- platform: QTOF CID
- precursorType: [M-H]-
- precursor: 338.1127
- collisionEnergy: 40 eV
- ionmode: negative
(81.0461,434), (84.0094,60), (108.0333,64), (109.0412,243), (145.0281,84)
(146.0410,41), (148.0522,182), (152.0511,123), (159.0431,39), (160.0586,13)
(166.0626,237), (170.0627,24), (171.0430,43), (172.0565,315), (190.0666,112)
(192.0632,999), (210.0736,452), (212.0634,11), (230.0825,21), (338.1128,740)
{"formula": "C16H16F3N3O2", "smiles": "Cc1[nH]ncc1C(=O)N1CC(O)CC1c1cccc(C(F)(F)F)c1"}
